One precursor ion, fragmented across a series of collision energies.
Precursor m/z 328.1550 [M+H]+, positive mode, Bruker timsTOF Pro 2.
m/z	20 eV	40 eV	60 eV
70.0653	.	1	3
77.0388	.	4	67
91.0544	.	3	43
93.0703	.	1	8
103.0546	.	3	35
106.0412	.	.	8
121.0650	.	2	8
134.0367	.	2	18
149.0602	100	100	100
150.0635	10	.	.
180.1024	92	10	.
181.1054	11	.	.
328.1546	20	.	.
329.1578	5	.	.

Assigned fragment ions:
180.1024 C10H14NO2+; 149.0602 C9H9O2+; 134.0367 C8H6O2+; 103.0546 C8H7+; 91.0544 C7H7+; 77.0388 C6H5+
Composition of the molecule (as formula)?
C19H21NO4
Suggested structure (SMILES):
CCc1ccc(C(=O)N(C)CC2COc3ccccc3O2)c(O)c1
